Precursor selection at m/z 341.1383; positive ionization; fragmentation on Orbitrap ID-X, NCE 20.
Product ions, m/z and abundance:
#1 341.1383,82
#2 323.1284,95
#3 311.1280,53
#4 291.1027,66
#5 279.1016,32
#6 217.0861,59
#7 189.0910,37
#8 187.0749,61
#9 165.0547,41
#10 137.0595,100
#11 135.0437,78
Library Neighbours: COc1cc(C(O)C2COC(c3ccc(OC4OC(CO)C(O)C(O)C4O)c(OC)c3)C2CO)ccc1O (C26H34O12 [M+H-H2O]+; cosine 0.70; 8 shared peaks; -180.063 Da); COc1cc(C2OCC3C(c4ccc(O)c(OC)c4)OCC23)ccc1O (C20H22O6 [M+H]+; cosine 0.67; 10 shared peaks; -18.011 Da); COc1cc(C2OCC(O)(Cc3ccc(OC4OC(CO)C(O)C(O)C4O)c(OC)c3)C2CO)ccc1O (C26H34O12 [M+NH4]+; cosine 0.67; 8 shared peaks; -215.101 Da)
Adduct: [M+H-H2O]+
Formula: C20H22O6
Neutral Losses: H2O (water) to 323.1284
Rdbe: 10
Groups: ester, lactone, ketone, alcohol
Name: Deoxypumilin
Smiles: C=C1C(=O)OC2C3C(C)=CC(=O)C3=C(C)C(OC(=O)C(C)=CC)C(O)C12
Reported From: Blainvillea acmella
